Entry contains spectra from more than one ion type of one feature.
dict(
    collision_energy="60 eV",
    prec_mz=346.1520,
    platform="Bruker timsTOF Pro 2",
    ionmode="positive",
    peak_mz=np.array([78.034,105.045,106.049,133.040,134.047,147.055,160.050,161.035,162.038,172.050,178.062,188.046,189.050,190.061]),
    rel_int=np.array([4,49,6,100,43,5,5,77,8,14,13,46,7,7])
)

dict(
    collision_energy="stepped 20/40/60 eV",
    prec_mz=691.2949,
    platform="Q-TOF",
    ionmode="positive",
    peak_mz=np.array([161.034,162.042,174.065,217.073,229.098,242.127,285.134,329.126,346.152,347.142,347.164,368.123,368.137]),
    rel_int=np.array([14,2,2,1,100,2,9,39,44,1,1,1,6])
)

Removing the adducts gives 345.1447 from 346.1520 as [M+H]+, 345.1438 from 691.2949 as [2M+H]+.
Q: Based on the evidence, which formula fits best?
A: C16H19N5O4
Q: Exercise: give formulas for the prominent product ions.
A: from the [M+H]+ precursor, 188.046 C9H6N3O2+; 172.050 C9H6N3O+; 161.035 C8H5N2O2+; 133.040 C7H5N2O+; 105.045 C6H5N2+
Q: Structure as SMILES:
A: C1(n2c(=O)[nH]c3cc(C(=O)NC(C(N)=O)C(N)=O)ccc32)CCCC1
Q: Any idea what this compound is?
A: 2-[(1-cyclopentyl-2-oxo-2,3-dihydro-1H-1,3-benzodiazol-5-yl)formamido]propanediamide
